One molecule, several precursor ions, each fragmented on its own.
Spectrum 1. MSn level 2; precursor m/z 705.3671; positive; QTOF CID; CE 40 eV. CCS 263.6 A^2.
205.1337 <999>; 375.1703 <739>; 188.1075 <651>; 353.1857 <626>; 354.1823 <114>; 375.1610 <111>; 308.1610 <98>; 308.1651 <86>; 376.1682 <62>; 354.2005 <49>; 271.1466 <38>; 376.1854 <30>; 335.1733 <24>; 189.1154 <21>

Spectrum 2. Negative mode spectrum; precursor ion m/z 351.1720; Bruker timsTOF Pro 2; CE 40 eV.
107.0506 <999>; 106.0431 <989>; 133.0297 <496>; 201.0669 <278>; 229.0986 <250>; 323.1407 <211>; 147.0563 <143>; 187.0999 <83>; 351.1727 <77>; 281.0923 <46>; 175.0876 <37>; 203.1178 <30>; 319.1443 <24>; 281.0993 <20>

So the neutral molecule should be 352.1799 from 705.3671 as [2M+H]+, 352.1793 from 351.1720 as [M-H]-.
{"formula": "C21H24N2O3", "fragments": "from the [M-H]- precursor, 229.0986 C13H13N2O2-, 201.0669 C11H9N2O2-, 133.0297 C8H5O2-, 107.0506 C7H7O-, 106.0431 C7H6O-", "name": "N-(3-{[2-(2-methoxyphenyl)acetamido]methyl}phenyl)cyclobutanecarboxamide", "smiles": "COc1ccccc1CC(=O)NCc1cccc(NC(=O)C2CCC2)c1"}
